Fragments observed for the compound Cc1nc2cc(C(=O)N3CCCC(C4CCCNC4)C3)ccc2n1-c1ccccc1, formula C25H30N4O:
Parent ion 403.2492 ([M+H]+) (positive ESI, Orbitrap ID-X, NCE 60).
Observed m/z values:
166.065;15 167.073;13 207.092;3(C14H11N2+) 225.102;12(C14H13N2O+) 235.088;100
